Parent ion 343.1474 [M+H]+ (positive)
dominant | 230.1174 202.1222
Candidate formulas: C19H22N2O2S (-0.2 ppm), C13H21F3N2O5 (-0.4 ppm), C16H20F2N2O4 (+3.0 ppm); 29 CHNOPSFCl formulas within 5 ppm
Formula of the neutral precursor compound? C19H22N2O2S
Proper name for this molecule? 2-(2-OXO-2,3,4,5-TETRAHYDRO-1H-1-BENZAZEPIN-1-YL)-N-[(THIOPHEN-2-YL)METHYL]BUTANAMIDE
2D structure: C(=O)(NCc1cccs1)C(CC)N1C(=O)CCCc2ccccc21
Instrument: Orbitrap ID-X
Energy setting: NCE 20
